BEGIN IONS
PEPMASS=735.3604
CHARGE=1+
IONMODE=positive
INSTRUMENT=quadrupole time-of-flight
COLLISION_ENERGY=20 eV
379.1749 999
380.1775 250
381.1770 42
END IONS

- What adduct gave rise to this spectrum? [2M+Na]+
- Monoisotopic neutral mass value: 356.1848
- MolecularFormula: C19H24N4O3
- Which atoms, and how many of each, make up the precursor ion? C38H48N8NaO6+
